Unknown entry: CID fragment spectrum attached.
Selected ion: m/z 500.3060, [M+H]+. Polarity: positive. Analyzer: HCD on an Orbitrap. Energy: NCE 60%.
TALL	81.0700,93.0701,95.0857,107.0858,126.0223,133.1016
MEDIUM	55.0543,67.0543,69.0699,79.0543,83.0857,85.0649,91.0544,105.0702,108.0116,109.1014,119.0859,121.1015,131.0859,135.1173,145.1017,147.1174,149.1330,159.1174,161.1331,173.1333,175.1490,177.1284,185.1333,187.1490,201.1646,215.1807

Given [M+H]+, one obtains M = 500.3060 - 1.0073 = 499.2987 Da.
Mass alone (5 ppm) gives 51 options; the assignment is C26H45NO6S, error +3.9 ppm, RDBE 5.
The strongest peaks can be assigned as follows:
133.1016 C10H13+, loss of C16H33NO6S
126.0223 C2H8NO3S+, loss of C24H38O3
121.1015 C9H13+, loss of C17H33NO6S
119.0859 C9H11+, loss of C17H35NO6S
107.0858 C8H11+, loss of C18H35NO6S
105.0702 C8H9+, loss of C18H37NO6S
95.0857 C7H11+, loss of C19H35NO6S
93.0701 C7H9+, loss of C19H37NO6S
81.0700 C6H9+, loss of C20H37NO6S
What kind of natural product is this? Terpenoids; Steroids; Cholane steroids
Structure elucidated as CC(CCC(=O)NCCS(=O)(=O)O)C1CCC2C3C(O)CC4CC(O)CCC4(C)C3CCC12C; its formula is C26H45NO6S.
